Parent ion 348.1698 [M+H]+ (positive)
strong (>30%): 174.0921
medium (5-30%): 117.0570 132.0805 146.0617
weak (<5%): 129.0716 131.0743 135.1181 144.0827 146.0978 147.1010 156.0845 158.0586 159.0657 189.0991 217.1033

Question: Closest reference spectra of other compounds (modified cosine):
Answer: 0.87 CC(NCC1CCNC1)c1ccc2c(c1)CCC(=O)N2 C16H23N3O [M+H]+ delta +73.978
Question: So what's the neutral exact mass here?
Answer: 347.1634
Question: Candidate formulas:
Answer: C21H21N3O2 (-2.5 ppm), C12H28F2N3O2PS (+5.0 ppm), C10H24ClF2N7O2 (-6.6 ppm), C20H26ClNO2 (-7.7 ppm), C13H26ClN7S (-9.7 ppm); 49 CHNOPSFCl formulas within 10 ppm
Question: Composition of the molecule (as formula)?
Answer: C21H21N3O2
Question: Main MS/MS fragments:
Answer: 174.0921 C11H12NO+; 146.0617 C9H8NO+; 132.0805 C9H10N+; 131.0743 C9H9N+; 117.0570 C8H7N+
Question: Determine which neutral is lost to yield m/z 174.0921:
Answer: C10H10N2O
Question: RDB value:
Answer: 13
Question: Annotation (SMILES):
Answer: CC(NC(=O)c1cc2ccccc2n1C)c1ccc2c(c1)CCC(=O)N2
Question: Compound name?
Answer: 1-methyl-N-[1-(2-oxo-1,2,3,4-tetrahydroquinolin-6-yl)ethyl]-1H-indole-2-carboxamide
Question: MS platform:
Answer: Bruker timsTOF Pro 2
Question: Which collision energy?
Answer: 40 eV
Question: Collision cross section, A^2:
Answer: 200.6
